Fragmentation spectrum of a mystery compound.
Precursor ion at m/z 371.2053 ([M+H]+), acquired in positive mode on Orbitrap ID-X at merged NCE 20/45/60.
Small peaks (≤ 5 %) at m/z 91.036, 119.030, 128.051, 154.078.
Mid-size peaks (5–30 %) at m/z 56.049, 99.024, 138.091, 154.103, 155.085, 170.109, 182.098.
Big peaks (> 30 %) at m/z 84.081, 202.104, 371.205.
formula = C18H25F3N4O
rdbe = 7
smiles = CC(C)c1ncnc(N(C)C2CCCN(C(=O)C3CC(F)(F)C3)C2)c1F
